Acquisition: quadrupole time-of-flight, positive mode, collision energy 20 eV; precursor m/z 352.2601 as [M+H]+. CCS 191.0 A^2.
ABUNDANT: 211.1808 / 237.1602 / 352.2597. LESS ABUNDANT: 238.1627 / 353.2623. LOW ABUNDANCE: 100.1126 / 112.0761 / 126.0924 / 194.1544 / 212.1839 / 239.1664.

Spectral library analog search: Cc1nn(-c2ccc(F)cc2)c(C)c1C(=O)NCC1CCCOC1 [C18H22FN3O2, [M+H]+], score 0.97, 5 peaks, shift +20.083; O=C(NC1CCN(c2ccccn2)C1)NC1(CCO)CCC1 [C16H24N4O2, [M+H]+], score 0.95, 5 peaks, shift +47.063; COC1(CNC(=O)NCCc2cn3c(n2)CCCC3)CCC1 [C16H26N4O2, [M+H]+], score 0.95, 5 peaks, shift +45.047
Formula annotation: C19H33N3O3
Composition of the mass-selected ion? C19H34N3O3+
Which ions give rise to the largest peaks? 237.1602 C13H21N2O2+; 211.1808 C12H23N2O+
Please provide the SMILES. O=C(NC1CCC(O)CC1)N1CCC(C(=O)N2CCCCCC2)CC1
